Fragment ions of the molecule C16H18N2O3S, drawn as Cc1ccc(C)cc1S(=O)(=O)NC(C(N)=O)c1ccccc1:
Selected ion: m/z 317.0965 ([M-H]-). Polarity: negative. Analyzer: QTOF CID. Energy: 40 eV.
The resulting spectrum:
strong (>30%): 105.0717 169.0331
medium (5-30%): 63.9631 121.0658 274.0905
